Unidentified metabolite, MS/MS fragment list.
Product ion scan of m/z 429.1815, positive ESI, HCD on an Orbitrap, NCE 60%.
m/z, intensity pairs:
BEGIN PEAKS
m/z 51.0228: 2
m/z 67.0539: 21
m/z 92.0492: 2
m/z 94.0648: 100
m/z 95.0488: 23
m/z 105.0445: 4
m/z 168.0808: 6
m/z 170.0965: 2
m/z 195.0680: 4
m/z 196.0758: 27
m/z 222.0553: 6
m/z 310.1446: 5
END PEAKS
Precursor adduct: [M+H]+. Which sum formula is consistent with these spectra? C26H24N2O4. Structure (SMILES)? OC(=O)C1CCCC1C(=O)c1ccc(-c2ccc(NC(=O)Nc3ccccc3)cc2)cc1.
